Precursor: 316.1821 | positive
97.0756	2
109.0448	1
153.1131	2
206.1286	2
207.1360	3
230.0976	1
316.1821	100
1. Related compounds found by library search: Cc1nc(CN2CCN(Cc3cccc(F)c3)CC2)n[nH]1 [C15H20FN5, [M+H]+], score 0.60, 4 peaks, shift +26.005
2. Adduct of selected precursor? [M+H]+
3. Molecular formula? C18H22FN3O
4. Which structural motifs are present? tertiary amine, benzene ring, pyridine, piperazine, aryl fluoride
5. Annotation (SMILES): c1(=O)cc(CN2CCN(Cc3cccc(F)c3)CC2)ccn1C
6. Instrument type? Orbitrap ID-X
7. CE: NCE 20%
